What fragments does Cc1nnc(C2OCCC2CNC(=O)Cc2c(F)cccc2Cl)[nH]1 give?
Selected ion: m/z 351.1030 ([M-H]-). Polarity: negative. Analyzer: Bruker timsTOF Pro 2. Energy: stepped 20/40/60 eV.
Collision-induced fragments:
strong (>30%): 166.007 [C8H5ClNO-] 181.109 [C8H13N4O-] 331.097 [C16H16ClN4O2-] 351.102 [C16H17ClFN4O2-]
medium (5-30%): 122.071 [C6H8N3-] 143.008 [C7H5ClF-] 151.099 [C7H11N4-]
weak (<5%): 96.056 [C4H6N3-] 135.081 150.037 [C8H5FNO-] 207.090
CCS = 190.7
